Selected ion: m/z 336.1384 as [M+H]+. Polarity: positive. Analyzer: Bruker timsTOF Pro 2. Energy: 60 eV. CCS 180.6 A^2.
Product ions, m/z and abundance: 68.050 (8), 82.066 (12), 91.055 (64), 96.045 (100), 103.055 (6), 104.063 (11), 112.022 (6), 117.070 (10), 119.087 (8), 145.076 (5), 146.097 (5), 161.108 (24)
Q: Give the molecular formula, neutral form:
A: C16H21N3O3S
Q: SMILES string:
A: CC(C)c1ccc(-c2noc(CC3CNCCS3(=O)=O)n2)cc1
